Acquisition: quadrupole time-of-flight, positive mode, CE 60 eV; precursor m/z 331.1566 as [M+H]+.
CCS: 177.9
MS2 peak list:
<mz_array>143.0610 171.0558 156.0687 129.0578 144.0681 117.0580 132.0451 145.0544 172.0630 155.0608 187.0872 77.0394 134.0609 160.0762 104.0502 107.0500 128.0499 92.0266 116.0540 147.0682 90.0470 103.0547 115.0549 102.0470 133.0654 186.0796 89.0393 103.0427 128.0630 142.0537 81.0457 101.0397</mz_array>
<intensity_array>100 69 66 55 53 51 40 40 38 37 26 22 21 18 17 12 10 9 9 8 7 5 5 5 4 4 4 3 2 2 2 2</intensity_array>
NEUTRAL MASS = 330.1481
PRECURSOR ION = C20H19N4O+
FRAGMENTS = 171.0558 C10H7N2O+, 156.0687 C10H8N2+, 143.0610 C9H7N2+
DIAGNOSTIC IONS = 77.0394 = phenyl
FORMULA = C20H18N4O
RDBE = 14
GROUPS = methoxy, aniline nitrogen, benzene ring, pyridine, pyrazole
NAME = N-{[1-(4-methoxyphenyl)-1H-pyrazol-3-yl]methyl}quinolin-2-amine
SMILES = COc1ccc(-n2ccc(CNc3ccc4ccccc4n3)n2)cc1
